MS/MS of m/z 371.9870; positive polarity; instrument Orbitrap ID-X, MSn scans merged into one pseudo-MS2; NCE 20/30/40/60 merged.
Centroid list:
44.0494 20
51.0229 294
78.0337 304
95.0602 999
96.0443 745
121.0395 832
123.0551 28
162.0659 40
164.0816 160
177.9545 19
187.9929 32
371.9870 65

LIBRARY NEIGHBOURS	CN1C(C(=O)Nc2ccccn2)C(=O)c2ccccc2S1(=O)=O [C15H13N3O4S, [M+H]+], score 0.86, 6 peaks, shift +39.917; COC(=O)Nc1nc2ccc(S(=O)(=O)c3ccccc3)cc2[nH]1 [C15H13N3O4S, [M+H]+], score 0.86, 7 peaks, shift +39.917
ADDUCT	[M+H]+
CANDIDATE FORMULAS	C13H10ClN3O4S2 (-1.1 ppm), C13H7ClF5NO2S (-2.4 ppm), C9H13Cl2F2NO6S (-3.1 ppm), C13H7ClFN3O5S (+4.9 ppm); 68 CHNOPSFCl formulas within 5 ppm
FORMULA	C13H10ClN3O4S2
FRAGMENTS	121.0395 C6H5N2O+, 95.0602 C5H7N2+, 78.0337 C5H4N+
CLASS	Organic acids and derivatives > Carboxylic acids and derivatives > Amino acids, peptides, and analogues
NAME	Lornoxicam
SMILES	CN1C(C(=O)Nc2ccccn2)=C(O)c2sc(Cl)cc2S1(=O)=O
